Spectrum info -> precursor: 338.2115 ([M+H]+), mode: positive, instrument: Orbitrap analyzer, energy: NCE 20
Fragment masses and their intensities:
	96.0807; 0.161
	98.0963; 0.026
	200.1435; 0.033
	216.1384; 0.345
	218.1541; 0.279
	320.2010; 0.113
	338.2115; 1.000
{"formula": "C22H27NO2", "np_class": "Alkaloids; Lysine alkaloids", "smiles": "CN1C(CC(=O)c2ccccc2)CCCC1CC(O)c1ccccc1", "name": "lobeline"}
